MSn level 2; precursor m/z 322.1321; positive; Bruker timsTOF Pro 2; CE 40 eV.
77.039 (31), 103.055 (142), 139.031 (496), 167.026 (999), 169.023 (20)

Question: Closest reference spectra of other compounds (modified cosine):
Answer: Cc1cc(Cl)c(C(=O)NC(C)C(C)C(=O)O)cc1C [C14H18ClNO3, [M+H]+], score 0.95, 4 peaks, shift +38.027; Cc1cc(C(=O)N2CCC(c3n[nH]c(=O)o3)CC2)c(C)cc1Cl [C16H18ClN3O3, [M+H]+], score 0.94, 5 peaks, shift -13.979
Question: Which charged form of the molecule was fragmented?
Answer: [M+H]+
Question: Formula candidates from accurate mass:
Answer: C11H17F2N5O4 (-0.1 ppm), C7H22ClFN7O2P (+1.0 ppm), C16H20ClN3O2 (+1.3 ppm), C22H15N3 (-5.5 ppm), C9H16F5N5O2 (+7.5 ppm); 46 CHNOPSFCl formulas within 10 ppm
Question: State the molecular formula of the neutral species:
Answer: C16H20ClN3O2
Question: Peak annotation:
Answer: 167.026 C9H8ClO+, 139.031 C8H8Cl+, 103.055 C8H7+
Question: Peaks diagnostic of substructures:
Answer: 77.039 = phenyl
Question: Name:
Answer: (3aR,7aS)-5-(4-chloro-2,5-dimethylbenzoyl)-1-methyl-octahydro-1H-imidazo[4,5-c]pyridin-2-one
Question: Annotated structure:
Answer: Cc1cc(C(=O)N2CCC3C(C2)NC(=O)N3C)c(C)cc1Cl
